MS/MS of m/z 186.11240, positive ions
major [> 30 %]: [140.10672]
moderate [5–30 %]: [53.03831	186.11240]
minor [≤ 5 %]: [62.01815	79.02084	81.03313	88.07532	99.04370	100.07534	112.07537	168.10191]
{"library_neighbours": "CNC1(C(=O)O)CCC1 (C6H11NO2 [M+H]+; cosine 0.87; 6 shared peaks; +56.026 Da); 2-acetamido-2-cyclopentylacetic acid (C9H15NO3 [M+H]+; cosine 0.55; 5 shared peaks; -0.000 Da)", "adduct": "[M+H]+", "formula": "C9H15NO3", "fragments": "140.10672 C8H14NO+; 99.04370 C5H7O2+; 53.03831 C4H5+", "class": "Organic acids and derivatives > Carboxylic acids and derivatives", "smiles": "O=C(O)C1(N2CCOCC2)CCC1", "name": "1-(morpholin-4-yl)cyclobutane-1-carboxylic acid", "instrument": "Orbitrap ID-X", "collision_energy": "NCE 30%"}
